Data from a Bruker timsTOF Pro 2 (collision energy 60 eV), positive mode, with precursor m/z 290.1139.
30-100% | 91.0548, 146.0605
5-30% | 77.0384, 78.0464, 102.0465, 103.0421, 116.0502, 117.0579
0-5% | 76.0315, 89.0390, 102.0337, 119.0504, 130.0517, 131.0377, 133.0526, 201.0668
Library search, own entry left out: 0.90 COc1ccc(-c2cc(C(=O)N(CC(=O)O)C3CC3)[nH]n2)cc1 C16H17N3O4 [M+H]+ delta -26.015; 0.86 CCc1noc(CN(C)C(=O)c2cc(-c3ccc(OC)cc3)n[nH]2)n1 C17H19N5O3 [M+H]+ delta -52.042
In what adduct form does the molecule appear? [M+H]+
Possible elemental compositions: C14H15N3O4 (+1.3 ppm), C10H22F2NO2PS (-3.7 ppm), C9H16ClN7O2 (+4.2 ppm), C12H20NO5P (-4.4 ppm), C13H20ClNO4 (-5.1 ppm); 33 CHNOPSFCl formulas within 10 ppm
Give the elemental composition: C14H15N3O4
Which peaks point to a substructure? 77.0384 = phenyl
Structure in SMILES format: COC(=O)CNC(=O)c1cc(-c2ccc(OC)cc2)n[nH]1
Which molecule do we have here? methyl 2-{[3-(4-methoxyphenyl)-1H-pyrazol-5-yl]formamido}acetate
